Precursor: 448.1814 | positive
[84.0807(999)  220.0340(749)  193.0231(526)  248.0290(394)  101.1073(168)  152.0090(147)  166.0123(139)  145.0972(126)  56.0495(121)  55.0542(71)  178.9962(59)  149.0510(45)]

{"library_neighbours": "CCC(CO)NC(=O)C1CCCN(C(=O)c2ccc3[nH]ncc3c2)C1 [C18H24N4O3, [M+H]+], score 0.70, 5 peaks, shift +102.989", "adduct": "[M+H]+", "formula": "C21H26FN5O3S", "fragments": "248.0290 C11H7FN3OS+, 220.0340 C10H7FN3S+, 84.0807 C5H10N+", "smiles": "CC(C)(C)OC(=O)NC1CCN(C(c2cccc(F)c2)c2sc3ncnn3c2O)CC1", "instrument": "Orbitrap ID-X", "collision_energy": "60% (normalized)"}
